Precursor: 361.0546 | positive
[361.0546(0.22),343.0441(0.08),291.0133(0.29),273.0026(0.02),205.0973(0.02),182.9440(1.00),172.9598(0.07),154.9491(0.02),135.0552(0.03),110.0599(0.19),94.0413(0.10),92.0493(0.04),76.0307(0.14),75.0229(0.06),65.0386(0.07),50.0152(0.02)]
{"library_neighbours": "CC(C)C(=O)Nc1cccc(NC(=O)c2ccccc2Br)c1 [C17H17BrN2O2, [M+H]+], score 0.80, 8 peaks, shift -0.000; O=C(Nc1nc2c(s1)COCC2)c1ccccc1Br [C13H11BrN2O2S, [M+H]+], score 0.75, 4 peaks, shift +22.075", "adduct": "[M+H]+", "formula": "C17H17BrN2O2", "fragments": "291.0133 C13H12BrN2O+, 182.9440 C7H4BrO+, 76.0307 C6H4+", "rdbe": "10", "groups": "amide, benzene ring, aryl bromide", "smiles": "CCCC(=O)Nc1cccc(NC(=O)c2ccccc2Br)c1", "instrument": "Orbitrap ID-X, MSn scans merged into one pseudo-MS2", "collision_energy": "merged NCE 20/30/40/60"}
